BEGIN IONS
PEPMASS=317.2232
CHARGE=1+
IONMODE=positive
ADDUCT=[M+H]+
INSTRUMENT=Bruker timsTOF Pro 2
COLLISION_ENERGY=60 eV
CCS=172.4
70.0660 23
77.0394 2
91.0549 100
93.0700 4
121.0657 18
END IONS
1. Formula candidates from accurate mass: C19H28N2O2 (+2.7 ppm), C18H33ClO2 (-3.1 ppm), C9H26F2N8O2 (+3.9 ppm); 12 CHNOPSFCl formulas within 10 ppm
2. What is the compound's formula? C19H28N2O2
3. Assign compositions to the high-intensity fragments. 121.0657 C8H9O+; 93.0700 C7H9+; 91.0549 C7H7+; 70.0660 C4H8N+
4. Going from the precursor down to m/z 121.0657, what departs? C11H20N2O
5. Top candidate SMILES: COc1ccccc1C1(CNC2CCCNC(=O)C2)CCCC1
